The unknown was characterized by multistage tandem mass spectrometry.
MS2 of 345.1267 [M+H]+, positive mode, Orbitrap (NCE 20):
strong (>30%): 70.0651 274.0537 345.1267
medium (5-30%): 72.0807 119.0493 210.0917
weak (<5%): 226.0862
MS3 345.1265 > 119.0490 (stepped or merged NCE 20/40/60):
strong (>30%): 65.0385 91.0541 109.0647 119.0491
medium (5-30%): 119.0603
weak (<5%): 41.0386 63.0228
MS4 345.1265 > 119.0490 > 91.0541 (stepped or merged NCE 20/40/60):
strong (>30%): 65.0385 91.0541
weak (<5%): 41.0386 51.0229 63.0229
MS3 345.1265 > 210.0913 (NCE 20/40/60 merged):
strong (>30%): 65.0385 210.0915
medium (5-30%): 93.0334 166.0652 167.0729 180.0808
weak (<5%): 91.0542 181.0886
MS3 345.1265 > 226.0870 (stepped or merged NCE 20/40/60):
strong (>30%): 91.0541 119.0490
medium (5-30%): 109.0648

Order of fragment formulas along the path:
C18H21N2O3S+ -(C10H14N2O2S)-> C8H7O+ -(CO)-> C7H7+
C18H21N2O3S+ -(C4H9NO2S)-> C14H12NO+
1. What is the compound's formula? C18H20N2O3S
2. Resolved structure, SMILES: Cc1cccc(C(=O)Nc2ccc(S(=O)(=O)N3CCCC3)cc2)c1
